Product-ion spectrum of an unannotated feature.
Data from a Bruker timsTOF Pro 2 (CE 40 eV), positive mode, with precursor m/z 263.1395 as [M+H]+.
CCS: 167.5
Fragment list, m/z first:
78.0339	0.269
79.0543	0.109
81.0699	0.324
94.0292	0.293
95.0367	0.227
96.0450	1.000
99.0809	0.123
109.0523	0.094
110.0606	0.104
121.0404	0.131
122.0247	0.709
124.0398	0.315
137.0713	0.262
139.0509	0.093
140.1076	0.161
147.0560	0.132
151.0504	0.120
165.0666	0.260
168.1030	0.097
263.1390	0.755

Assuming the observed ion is [M+H]+, M is 263.1395 - 1.0073 = 262.1322 Da.
Q: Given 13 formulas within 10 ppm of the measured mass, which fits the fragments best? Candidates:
C7H18N8OS -0.8 ppm, 80%
C14H18N2O3 +1.8 ppm, 100%
C9H19ClN6O +5.1 ppm, 77%
C7H15FN8O2 +7.7 ppm, 80%
Consensus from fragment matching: C14H18N2O3 (+1.8 ppm error, RDBE 7).
Sub-formulas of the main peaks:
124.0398 C6H6NO2+, loss of C8H13NO
122.0247 C6H4NO2+, loss of C8H15NO
96.0450 C5H6NO+, loss of C9H13NO2
94.0292 C5H4NO+, loss of C9H15NO2
81.0699 C6H9+, loss of C8H10N2O3
Annotated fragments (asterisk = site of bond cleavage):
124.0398 *C(=O)c1cc[nH]c(=O)c1
122.0247 *C(=O)c1cc[nH]c(=O)c1
96.0450 *c1cc[nH]c(=O)c1
94.0292 *c1cc[nH]c(=O)c1
The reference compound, O=C(c1cc[nH]c(=O)c1)N1CCOC2(CCCC2)C1, has the formula C14H18N2O3.
